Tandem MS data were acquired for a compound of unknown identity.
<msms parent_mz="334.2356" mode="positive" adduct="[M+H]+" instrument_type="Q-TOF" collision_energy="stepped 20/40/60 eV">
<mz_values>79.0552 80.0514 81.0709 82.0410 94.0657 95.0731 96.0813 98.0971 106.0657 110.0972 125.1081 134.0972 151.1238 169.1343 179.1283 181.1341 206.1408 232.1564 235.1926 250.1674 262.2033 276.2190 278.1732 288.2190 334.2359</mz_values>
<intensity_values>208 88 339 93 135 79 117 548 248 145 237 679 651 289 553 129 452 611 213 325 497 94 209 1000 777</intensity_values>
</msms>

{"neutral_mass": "333.2277", "precursor_ion": "C16H28N7O+", "formula": "C16H27N7O", "smiles": "CC(C)(C)n1cc(CNC2CCCCC2n2cc(CO)nn2)nn1"}
